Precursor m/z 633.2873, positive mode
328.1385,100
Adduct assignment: [2M+Na]+. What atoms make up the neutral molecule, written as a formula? C14H19N5O3. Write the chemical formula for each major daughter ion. 328.1385 C14H19N5NaO3+. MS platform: Bruker timsTOF Pro 2. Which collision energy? 40 eV. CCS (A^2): 239.6.
